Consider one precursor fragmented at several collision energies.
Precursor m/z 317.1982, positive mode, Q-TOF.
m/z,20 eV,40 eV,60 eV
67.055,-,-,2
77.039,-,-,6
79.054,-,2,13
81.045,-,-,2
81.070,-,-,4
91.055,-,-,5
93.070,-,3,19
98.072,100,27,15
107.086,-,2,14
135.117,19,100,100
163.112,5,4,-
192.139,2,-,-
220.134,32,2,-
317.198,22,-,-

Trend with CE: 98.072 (C4H8N3+) dominant early, 135.117 (C10H15+) dominant late.
1. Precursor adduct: [M+H]+
2. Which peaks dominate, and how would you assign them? 220.134 C13H18NO2+, 135.117 C10H15+, 107.086 C8H11+, 98.072 C4H8N3+, 93.070 C7H9+, 79.054 C6H7+
3. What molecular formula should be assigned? C17H24N4O2
4. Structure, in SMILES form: Cn1ccc(NC(=O)CNC(=O)C23CC4CC(CC(C4)C2)C3)n1
